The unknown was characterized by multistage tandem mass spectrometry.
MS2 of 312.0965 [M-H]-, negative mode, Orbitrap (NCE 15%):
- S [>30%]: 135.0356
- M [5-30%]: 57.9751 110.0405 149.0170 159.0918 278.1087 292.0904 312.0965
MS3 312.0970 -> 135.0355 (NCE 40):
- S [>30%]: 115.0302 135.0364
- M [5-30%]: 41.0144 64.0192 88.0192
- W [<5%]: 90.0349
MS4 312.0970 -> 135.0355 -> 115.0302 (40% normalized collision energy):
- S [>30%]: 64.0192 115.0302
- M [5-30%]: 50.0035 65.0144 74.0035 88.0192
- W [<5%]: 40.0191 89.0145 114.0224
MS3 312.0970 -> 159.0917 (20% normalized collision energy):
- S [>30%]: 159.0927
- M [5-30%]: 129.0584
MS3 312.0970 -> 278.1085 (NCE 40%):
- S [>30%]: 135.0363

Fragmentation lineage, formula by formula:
C17H15FN3S- -(C7H4FNS)-> C10H11N2-
C17H15FN3S- -(H2S)-> C17H13FN3-
Question: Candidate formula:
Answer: C17H16FN3S
Question: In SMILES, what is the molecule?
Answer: c1ccc2c(CCNC(=S)Nc3ccccc3F)c[nH]c2c1
